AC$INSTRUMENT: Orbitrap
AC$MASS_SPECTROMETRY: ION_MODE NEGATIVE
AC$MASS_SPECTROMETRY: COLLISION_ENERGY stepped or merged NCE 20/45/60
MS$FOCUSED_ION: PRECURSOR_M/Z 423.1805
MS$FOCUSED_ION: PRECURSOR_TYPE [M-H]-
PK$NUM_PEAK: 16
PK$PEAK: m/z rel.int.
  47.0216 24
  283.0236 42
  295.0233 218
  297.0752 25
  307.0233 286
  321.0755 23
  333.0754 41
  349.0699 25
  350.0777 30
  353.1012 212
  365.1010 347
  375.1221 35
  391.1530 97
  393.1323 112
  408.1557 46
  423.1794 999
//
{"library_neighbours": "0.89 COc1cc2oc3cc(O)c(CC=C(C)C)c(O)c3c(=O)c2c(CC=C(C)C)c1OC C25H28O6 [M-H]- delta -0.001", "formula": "C25H28O6", "precursor_ion": "C25H27O6-", "fragments": "393.1323 C23H21O6-, 391.1530 C24H23O5-, 353.1012 C20H17O6-", "neutral_losses": "CH4O (methanol) to 391.1530", "np_class": "Shikimates and Phenylpropanoids > Xanthones > Plant xanthones", "smiles": "COc1cc2oc3cc(O)c(OC)c(CC=C(C)C)c3c(=O)c2c(O)c1CC=C(C)C", "name": "beta-Mangostin"}
